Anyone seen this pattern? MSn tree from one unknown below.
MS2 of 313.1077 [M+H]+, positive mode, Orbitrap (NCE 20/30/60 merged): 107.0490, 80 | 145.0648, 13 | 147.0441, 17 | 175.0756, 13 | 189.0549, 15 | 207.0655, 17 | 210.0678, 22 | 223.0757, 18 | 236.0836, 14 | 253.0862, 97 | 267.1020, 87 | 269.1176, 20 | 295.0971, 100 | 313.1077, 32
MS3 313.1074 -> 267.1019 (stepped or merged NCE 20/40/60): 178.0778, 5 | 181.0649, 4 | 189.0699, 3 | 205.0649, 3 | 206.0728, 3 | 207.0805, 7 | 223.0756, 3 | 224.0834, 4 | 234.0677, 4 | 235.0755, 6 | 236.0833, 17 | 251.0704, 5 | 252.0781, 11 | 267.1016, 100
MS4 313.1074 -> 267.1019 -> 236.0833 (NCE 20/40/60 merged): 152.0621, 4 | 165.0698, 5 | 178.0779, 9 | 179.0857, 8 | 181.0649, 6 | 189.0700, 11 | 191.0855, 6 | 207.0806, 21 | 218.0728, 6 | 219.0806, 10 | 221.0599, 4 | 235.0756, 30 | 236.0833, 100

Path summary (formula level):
C18H17O5+ -(CH2O2)-> C17H15O3+ -(CH3O)-> C16H12O2+
1. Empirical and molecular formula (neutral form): C18H16O5
2. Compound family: Methoxyphenols
3. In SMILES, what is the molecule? COc1ccc(C2=CC(=O)OC2Cc2ccc(O)cc2)c(O)c1
4. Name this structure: Puerol B
